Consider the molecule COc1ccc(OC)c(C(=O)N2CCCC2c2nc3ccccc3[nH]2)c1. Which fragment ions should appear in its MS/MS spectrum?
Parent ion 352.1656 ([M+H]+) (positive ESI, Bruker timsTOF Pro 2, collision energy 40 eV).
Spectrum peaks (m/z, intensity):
strong (>30%): 165.055
medium (5-30%): 171.092 150.031 107.049
weak (<5%): 156.068 122.037 119.050 109.065 77.039
Collision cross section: 185.1
